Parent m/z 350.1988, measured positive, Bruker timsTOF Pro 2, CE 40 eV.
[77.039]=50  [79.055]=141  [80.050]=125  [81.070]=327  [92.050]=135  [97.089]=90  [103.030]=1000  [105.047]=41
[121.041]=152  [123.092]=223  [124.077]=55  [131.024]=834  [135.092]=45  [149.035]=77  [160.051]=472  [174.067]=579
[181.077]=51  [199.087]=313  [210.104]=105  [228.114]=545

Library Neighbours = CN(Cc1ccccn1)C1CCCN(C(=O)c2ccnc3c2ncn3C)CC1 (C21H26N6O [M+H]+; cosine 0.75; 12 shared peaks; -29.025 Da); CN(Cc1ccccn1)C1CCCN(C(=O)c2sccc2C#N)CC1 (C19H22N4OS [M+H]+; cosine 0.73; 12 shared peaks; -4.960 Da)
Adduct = [M+H]+
Neutral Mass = 349.1903
Candidate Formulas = C20H23N5O (+3.6 ppm), C16H29ClFN3O2 (-4.9 ppm), C15H23F4N5 (+7.3 ppm); 27 CHNOPSFCl formulas within 10 ppm
Formula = C20H23N5O
Fragments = 174.067 C9H8N3O+; 131.024 C7H3N2O+; 103.030 C6H3N2+
Rdbe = 12
Smiles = CN(Cc1ccccn1)C1CCCN(C(=O)c2ccc(C#N)cn2)CC1
